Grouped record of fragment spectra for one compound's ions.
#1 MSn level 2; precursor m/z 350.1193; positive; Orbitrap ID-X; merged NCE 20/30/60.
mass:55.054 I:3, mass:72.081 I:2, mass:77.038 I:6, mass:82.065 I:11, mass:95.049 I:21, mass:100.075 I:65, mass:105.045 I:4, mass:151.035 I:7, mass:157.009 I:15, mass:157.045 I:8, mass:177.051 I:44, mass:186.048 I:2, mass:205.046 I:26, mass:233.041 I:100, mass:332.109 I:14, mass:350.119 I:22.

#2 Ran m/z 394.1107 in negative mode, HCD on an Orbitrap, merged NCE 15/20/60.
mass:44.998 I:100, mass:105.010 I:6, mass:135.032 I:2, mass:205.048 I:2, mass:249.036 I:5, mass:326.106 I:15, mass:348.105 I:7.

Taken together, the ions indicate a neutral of 349.1120 from 350.1193 as [M+H]+; 349.1125 from 394.1107 as [M+HCOO]-.
Which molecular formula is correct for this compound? C18H17F2NO4. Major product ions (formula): from the [M+H]+ precursor, 233.041 C13H7F2O2+, 205.046 C12H7F2O+, 177.051 C11H7F2+, 100.075 C5H10NO+, 95.049 C6H7O+. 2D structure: OCC1CC(O)CN1C(=O)c1cc(F)c(Oc2ccccc2)c(F)c1.
